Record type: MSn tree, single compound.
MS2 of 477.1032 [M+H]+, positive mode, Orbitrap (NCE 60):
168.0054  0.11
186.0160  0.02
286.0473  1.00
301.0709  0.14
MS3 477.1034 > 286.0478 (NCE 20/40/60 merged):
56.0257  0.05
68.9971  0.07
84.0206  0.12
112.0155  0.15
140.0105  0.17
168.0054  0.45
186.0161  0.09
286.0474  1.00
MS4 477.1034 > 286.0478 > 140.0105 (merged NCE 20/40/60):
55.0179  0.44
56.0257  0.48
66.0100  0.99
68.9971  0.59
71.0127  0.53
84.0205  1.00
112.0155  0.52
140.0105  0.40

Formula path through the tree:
C22H21O12+ -(C7H11O6)-> C15H10O6+ -(C9H6O2)-> C6H4O4+
formula	C22H20O12
class	Flavonoid glycosides
smiles	COc1c(OC2OC(C(=O)O)C(O)C(O)C2O)cc2oc(-c3ccccc3O)cc(=O)c2c1O
